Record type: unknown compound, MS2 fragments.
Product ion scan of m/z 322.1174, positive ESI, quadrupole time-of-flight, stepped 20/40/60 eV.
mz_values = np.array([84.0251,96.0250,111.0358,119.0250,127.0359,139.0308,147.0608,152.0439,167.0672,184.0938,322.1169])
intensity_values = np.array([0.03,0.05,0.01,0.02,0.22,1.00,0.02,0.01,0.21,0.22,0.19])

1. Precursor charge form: [M+H]+
2. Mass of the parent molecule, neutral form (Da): 321.1089
3. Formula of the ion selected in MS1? C16H15F3N3O+
4. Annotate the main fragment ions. 184.0938 C10H12F2N+, 167.0672 C10H9F2+, 139.0308 C6H4FN2O+, 127.0359 C7H5F2+
5. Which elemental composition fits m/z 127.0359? C7H5F2+
6. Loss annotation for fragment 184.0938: C6H3FN2O
7. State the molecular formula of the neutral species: C16H14F3N3O
8. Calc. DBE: 10
9. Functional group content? urea; benzene ring; pyridine; pyrrolidine; aryl fluoride
10. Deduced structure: O=C(Nc1cncc(F)c1)N1CCCC1c1ccc(F)cc1F
11. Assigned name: 2-(2,4-difluorophenyl)-N-(5-fluoropyridin-3-yl)pyrrolidine-1-carboxamide
